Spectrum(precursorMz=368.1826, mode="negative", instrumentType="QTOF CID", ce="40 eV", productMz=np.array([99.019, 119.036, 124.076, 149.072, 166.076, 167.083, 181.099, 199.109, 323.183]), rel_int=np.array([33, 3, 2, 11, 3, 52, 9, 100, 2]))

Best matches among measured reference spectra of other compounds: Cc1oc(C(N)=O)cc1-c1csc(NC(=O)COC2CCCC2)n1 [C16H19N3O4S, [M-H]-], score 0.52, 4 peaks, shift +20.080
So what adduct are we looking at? [M+HCOO]-
Which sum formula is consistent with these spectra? C16H25N3O4
Record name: N-[(3-ethyl-5-methyl-1,2-oxazol-4-yl)methyl]-2-(3-methoxy-2-oxoazepan-1-yl)acetamide
SMILES: CCc1noc(C)c1CNC(=O)CN1CCCCC(OC)C1=O
